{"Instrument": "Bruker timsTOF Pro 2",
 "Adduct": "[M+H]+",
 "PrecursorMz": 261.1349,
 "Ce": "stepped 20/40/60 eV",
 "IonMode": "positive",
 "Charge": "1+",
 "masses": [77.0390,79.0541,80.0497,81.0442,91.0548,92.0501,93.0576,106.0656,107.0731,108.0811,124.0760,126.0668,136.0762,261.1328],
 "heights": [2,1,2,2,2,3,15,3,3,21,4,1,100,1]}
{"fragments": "136.0762 C8H10NO+, 124.0760 C7H10NO+, 108.0811 C7H10N+, 106.0656 C7H8N+, 93.0576 C6H7N+", "formula": "C13H16N4O2", "smiles": "N(Cc1c(C)cc(C)[nH]c1=O)C(=O)Cn1cccn1"}
